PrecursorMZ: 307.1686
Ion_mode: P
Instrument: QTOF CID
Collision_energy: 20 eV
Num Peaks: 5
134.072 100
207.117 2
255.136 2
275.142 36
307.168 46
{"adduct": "[M+H]+", "formula": "C14H19FN6O", "neutral_losses": "CH4O (methanol) to 275.142", "groups": "methoxy; pyrimidine; aryl fluoride", "smiles": "CCc1ncnc(NC2CCc3nc(COC)nn3C2)c1F"}
